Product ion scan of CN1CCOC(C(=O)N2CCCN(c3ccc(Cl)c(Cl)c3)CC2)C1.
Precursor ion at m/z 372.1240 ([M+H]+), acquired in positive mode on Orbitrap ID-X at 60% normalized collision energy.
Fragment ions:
100.076 100 C5H10NO+
72.081 21 C4H10N+
70.065 53 C4H8N+
58.065 3 C3H8N+
44.050 6 C2H6N+
42.034 5 C2H4N+
